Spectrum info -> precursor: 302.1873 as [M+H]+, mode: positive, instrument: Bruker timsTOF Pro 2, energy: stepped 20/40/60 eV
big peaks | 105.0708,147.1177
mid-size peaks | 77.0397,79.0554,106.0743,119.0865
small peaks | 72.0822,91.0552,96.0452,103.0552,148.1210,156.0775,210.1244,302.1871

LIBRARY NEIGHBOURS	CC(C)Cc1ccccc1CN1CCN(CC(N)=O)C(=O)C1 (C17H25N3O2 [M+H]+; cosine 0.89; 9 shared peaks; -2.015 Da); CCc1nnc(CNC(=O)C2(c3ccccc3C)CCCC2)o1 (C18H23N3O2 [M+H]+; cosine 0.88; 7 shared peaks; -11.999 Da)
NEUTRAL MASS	301.1790
FORMULA	C17H23N3O2
FRAGMENTS	156.0775 C6H10N3O2+; 147.1177 C11H15+; 105.0708 C8H9+; 103.0552 C8H7+; 79.0554 C6H7+; 77.0397 C6H5+
DIAGNOSTIC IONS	77.0397 = phenyl
SMILES	Cc1ccccc1C(NC(=O)NCc1cc(C)no1)C(C)C
